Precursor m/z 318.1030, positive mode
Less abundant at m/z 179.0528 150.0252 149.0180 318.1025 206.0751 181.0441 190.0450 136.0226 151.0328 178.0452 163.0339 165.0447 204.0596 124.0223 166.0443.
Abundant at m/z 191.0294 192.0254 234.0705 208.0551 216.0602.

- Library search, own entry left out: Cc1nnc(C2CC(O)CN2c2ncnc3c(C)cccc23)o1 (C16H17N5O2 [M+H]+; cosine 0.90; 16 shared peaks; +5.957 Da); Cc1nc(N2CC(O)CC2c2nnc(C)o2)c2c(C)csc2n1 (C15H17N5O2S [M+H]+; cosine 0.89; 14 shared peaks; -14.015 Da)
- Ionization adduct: [M+H]+
- Write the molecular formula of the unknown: C14H15N5O2S
- Composition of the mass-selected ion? C14H16N5O2S+
- Interpreted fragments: 234.0705 C11H12N3OS+; 192.0254 C8H6N3OS+; 191.0294 C9H7N2OS+
- SMILES: OC1CC(c2nnc(C)o2)N(c2ncnc3sc(C)cc23)C1
- MS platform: Bruker timsTOF Pro 2
- CE: 40 eV
